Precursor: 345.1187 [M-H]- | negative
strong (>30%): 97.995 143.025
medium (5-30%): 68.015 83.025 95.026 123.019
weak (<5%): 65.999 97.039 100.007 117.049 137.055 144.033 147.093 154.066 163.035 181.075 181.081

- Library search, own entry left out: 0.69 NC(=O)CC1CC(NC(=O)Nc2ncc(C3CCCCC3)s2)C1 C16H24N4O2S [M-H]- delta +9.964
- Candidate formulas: C14H20F2N4O2S (-4.4 ppm), C11H18N6O7 (+6.6 ppm), C22H19ClN2 (+6.6 ppm), C14H23ClN4O2S (+8.5 ppm); 79 CHNOPSFCl formulas within 10 ppm
- Composition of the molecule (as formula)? C14H20F2N4O2S
- Key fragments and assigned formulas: 123.019 C5H3N2O2-; 97.995 C3H2N2S-; 83.025 C3H3N2O-
- SMILES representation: s1c(C2CCCCC2)cnc1NC(=O)NCC(=O)NCC(F)F
- Which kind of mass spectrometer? Bruker timsTOF Pro 2
- Which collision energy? 60 eV
- Collision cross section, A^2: 185.0
